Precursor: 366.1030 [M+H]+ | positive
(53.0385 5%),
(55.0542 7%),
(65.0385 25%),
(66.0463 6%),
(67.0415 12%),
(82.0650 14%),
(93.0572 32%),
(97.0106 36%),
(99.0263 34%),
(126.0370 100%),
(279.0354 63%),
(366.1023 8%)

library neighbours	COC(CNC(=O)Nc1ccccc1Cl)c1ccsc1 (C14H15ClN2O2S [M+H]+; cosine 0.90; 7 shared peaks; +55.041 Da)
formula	C17H20ClN3O2S
neutral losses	C4H9NO (morpholine) to 279.0354
smiles	N1(C(CNC(=O)Nc2cccc(Cl)c2)c2cccs2)CCOCC1
instrument	Orbitrap ID-X, MSn scans merged into one pseudo-MS2
collision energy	stepped or merged NCE 20/30/40/60
